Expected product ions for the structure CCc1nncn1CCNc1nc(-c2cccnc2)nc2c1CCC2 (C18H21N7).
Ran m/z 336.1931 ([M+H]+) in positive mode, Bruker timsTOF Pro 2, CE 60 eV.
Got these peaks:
strong (>30%): 196.088 [C12H10N3+] 239.130 [C14H15N4+]
medium (5-30%): 105.045 [C6H5N2+] 92.050 65.039
weak (<5%): 237.114 [C14H13N4+] 212.119 80.050 [C5H6N+] 169.077 194.072 [C12H8N3+]
CCS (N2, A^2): 176.3
